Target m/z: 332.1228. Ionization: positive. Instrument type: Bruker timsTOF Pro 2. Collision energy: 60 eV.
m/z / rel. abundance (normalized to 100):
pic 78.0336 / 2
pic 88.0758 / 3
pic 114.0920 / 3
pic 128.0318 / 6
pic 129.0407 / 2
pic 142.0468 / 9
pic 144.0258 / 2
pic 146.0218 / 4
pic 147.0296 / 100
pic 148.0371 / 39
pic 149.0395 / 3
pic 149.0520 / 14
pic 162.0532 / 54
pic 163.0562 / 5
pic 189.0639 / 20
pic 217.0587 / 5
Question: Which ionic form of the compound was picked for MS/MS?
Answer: [M+H]+
Question: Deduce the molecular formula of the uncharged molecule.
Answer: C14H16F3N3O3
Question: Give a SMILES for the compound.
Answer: CC(NC(=O)c1ccncc1C(F)(F)F)C(=O)N1CCOCC1
